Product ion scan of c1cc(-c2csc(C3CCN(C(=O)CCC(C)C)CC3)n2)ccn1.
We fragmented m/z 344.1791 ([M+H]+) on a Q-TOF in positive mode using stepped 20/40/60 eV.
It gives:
81.0706 2
104.0499 4
136.0223 6
163.0335 5
189.0489 18
203.0646 10
229.0803 12
244.0916 8
246.1073 57
344.1812 100
Collision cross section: 188.8
